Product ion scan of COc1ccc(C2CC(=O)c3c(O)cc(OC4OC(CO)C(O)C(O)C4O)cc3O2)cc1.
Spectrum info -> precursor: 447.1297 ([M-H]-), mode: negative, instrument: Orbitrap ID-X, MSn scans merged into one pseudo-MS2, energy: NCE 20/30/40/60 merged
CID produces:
- > 30 %: 285.0758 [C16H13O5-]
- 5–30 %: 65.0031 [C4HO-] 107.0137 [C6H3O2-] 108.0216 [C6H4O2-] 136.0165 [C7H4O3-] 151.0035 [C7H3O4-] 164.0114 [C8H4O4-] 309.0757 [C18H13O5-] 447.1289 [C22H23O10-]
- ≤ 5 %: 63.0239 [C5H3-] 83.0137 [C4H3O2-] 175.0034 [C9H3O4-] 175.0762 186.0320 [C11H6O3-] 201.0553 241.0866 [C15H13O3-] 243.0656 [C14H11O4-] 270.0525 [C15H10O5-] 327.0862 [C18H15O6-]
